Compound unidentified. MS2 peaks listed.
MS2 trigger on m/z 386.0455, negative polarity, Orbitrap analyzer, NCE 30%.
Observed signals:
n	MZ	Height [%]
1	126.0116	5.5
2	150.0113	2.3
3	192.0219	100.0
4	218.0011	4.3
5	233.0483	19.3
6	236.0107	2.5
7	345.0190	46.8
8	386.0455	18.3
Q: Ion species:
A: [M-H]-
Q: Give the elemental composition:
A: C19H15Cl2N3O2
Q: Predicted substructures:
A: amide, aniline nitrogen, benzene ring, aryl chloride
Q: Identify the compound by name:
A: CCMI
Q: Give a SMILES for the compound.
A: Cc1cc(C(=CNc2ccc(Cl)cc2)C(=O)Nc2ccc(Cl)cc2)on1
